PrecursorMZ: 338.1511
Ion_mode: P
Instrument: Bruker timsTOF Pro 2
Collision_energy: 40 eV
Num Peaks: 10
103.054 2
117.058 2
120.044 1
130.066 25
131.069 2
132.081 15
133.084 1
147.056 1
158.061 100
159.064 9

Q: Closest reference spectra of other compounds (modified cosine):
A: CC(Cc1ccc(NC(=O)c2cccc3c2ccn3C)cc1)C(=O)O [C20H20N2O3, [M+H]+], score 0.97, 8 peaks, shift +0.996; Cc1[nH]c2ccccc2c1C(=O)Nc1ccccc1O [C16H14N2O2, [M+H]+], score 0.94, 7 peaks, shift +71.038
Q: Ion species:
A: [M+H]+
Q: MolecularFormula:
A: C19H19N3O3
Q: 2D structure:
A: COC(=O)NCc1ccc(NC(=O)c2cccc3c2ccn3C)cc1
Q: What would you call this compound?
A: methyl N-{[4-(1-methyl-1H-indole-4-amido)phenyl]methyl}carbamate
